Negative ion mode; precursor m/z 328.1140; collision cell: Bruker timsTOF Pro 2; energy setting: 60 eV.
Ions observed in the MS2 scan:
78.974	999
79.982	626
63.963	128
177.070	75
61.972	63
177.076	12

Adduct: [M-H]-
Formula: C14H20FN3O3S
Smiles: NS(=O)(=O)CC1CCN(C(=O)NCc2cccc(F)c2)CC1
Name: N-[(3-fluorophenyl)methyl]-4-(sulfamoylmethyl)piperidine-1-carboxamide
